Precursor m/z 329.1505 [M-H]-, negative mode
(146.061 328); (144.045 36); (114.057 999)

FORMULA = C18H22N2O4
SMILES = O=C(O)C1CCCN1C(=O)CCCN1C(=O)CCc2ccccc21
INSTRUMENT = Bruker timsTOF Pro 2
COLLISION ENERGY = 40 eV
CCS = 180.8
